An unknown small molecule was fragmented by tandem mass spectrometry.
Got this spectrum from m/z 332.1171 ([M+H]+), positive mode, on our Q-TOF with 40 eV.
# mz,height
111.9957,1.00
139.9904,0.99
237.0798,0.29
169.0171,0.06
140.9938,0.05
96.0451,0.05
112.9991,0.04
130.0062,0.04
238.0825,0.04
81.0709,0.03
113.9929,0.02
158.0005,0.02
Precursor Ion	C17H19ClN3O2+
Fragments	237.0798 C12H14ClN2O+; 169.0171 C7H6ClN2O+; 139.9904 C6H3ClNO+; 111.9957 C5H3ClN+; 96.0451 C5H6NO+
Formula	C17H18ClN3O2
Groups	amide; pyridine; piperidine; aryl chloride
Smiles	O=C(c1ccc(Cl)cn1)N1CCC(COc2ccccn2)CC1
